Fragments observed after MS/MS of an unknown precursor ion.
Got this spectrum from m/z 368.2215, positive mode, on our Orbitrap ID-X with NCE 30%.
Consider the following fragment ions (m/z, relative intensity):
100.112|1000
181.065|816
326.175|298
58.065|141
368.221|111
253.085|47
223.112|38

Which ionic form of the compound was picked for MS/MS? [M]+. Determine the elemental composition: C23H30NO3+. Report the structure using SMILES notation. CC(C)[N+](C)(CCOC(=O)C1c2ccccc2Oc2ccccc21)C(C)C. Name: propantheline.
